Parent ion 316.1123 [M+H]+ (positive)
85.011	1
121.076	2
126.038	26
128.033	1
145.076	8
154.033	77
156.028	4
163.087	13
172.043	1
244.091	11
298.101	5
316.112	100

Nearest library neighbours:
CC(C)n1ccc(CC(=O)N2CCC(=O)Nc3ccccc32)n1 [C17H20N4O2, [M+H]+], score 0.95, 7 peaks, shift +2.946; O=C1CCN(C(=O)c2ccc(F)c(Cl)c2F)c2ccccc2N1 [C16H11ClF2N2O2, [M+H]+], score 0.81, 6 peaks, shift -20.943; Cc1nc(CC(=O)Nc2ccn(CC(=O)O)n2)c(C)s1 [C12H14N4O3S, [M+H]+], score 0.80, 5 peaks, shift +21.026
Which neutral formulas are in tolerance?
C24H13N (+0.7 ppm), C16H17N3O2S (+2.8 ppm), C11H18ClN7S (+5.5 ppm); 49 CHNOPSFCl formulas within 10 ppm
Which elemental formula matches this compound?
C16H17N3O2S
Identity:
5-[2-(2,5-dimethyl-1,3-thiazol-4-yl)acetyl]-2,3,4,5-tetrahydro-1H-1,5-benzodiazepin-2-one
Putative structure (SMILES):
c1(C)sc(C)nc1CC(=O)N1CCC(=O)Nc2ccccc21
Instrument:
Bruker timsTOF Pro 2
Energy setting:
20 eV
CCS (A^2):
171.1
